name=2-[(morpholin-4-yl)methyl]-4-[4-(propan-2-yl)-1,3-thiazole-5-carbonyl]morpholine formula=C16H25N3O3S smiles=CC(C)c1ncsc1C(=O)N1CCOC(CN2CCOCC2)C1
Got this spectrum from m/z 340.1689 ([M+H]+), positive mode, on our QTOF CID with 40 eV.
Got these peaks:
**+++ [>30%]** 154.0327
**++ [5-30%]** 99.0267 100.0763 126.0376 126.0921 136.0217
**+ [<5%]** 127.0218 144.1021 340.1694
CCS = 174.7
